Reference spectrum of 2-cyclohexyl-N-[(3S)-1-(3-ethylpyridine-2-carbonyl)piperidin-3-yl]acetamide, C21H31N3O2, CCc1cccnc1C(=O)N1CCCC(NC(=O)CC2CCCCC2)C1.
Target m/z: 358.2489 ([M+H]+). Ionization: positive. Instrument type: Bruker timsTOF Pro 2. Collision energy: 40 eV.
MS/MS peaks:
84.0809 100
217.1342 75
106.0655 69
234.1605 50
134.0606 34
97.1014 21
163.0874 19
216.1496 11
151.0869 11
208.1695 7
125.0960 2
CCS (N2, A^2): 190.5
